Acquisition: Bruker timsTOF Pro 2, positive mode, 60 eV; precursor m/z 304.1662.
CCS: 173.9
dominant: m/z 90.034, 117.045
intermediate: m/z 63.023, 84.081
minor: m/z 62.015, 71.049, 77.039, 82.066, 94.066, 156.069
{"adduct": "[M+H]+", "formula": "C16H21N3O3", "groups": "amide, methoxy, nitrile, pyridine, morpholine", "smiles": "C(OC)C1CN(C(=O)c2ccc(C#N)c(C)n2)CC(C)(C)O1"}
